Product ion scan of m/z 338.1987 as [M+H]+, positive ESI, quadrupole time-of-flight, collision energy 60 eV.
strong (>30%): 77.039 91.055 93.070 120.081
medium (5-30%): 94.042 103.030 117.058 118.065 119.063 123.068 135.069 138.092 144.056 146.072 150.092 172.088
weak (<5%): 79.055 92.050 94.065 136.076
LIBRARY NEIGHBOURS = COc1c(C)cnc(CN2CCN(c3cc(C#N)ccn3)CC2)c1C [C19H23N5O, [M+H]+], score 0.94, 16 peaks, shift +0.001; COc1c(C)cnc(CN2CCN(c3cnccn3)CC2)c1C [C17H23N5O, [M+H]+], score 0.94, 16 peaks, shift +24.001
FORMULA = C19H23N5O
RDBE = 11
SMILES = COc1c(C)cnc(CN2CCN(c3ccc(C#N)cn3)CC2)c1C
